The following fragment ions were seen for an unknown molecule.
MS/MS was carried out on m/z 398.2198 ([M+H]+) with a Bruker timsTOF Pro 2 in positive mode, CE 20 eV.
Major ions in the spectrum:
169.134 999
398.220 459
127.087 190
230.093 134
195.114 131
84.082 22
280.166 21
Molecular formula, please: C21H27N5O3
What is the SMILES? CC(CNC(=O)N1CCC(NC(=O)C2CC2)CC1)c1nc(-c2ccccc2)no1
